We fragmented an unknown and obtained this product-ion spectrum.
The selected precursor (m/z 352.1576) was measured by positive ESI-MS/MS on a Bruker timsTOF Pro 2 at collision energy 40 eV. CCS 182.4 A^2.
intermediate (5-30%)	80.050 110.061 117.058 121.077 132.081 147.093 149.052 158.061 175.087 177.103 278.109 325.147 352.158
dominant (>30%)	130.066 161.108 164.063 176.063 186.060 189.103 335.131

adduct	[M+H]+
formula	C19H18FN5O
smiles	C1(=O)CC(CNc2ncnc3ccc(F)cc23)C(c2ccncc2)N1C
